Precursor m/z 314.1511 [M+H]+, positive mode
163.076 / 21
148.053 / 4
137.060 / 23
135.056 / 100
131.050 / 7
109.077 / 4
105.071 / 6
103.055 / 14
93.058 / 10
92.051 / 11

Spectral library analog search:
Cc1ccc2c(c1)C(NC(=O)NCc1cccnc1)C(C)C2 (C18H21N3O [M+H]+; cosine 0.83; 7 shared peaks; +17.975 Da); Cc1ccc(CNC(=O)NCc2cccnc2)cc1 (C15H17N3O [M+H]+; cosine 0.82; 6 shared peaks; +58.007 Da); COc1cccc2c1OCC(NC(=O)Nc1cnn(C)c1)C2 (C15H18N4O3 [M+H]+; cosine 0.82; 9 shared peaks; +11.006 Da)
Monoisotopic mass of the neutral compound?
313.1426
Candidate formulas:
C17H19N3O3 (+3.8 ppm), C12H25F2N3S2 (-6.3 ppm), C12H17F2N7O (-7.8 ppm); 34 CHNOPSFCl formulas within 10 ppm
Assigned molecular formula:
C17H19N3O3
Annotate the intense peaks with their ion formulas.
163.076 C10H11O2+, 137.060 C8H9O2+, 135.056 C7H7N2O+, 103.055 C8H7+, 92.051 C6H6N+
Report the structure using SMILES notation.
C1Oc2c(cccc2OC)CC1NC(=O)NCc1cccnc1
Name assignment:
3-(8-methoxy-3,4-dihydro-2H-1-benzopyran-3-yl)-1-[(pyridin-3-yl)methyl]urea
Instrument:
Bruker timsTOF Pro 2
Energy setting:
40 eV
